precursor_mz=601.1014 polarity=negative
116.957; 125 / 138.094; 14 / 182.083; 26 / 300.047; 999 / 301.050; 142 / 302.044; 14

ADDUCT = [2M-H]-
NEUTRAL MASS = 301.0539
FORMULA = C13H16ClNO3S
FRAGMENTS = 300.047 C13H15ClNO3S-; 116.957 C4H2ClS-
SMILES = O=C(O)CCC1CCCN(C(=O)c2sccc2Cl)C1
INSTRUMENT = Bruker timsTOF Pro 2
COLLISION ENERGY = stepped 20/40/60 eV
CCS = 229.3
